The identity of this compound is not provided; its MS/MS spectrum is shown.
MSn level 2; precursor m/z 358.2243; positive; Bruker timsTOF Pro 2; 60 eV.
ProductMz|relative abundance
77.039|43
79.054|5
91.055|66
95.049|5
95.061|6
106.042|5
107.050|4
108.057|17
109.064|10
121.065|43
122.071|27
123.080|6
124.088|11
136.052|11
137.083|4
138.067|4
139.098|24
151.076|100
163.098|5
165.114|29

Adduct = [M+H]+
Formula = C19H27N5O2
Smiles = COc1cc(CN2CCC(Nc3ccnc(N(C)C)n3)C2)cc(OC)c1
